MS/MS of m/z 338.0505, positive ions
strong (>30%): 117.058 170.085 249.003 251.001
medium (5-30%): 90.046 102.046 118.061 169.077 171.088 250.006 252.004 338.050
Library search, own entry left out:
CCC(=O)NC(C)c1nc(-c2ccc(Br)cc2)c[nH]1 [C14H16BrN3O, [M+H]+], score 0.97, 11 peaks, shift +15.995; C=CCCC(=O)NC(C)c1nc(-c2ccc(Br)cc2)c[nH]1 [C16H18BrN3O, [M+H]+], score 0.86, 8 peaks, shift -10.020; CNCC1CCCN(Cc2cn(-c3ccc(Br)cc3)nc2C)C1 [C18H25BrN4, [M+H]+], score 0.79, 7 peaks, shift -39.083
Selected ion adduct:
[M+H]+
From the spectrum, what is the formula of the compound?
C14H16BrN3O2
Which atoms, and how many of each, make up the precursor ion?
C14H17BrN3O2+
Major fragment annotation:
249.003 C11H10BrN2+, 170.085 C11H10N2+, 169.077 C11H9N2+
Structural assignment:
COCC(=O)NC(C)c1nc(-c2ccc(Br)cc2)c[nH]1
Which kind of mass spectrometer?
Bruker timsTOF Pro 2
Which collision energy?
stepped 20/40/60 eV
Collision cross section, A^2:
175.3
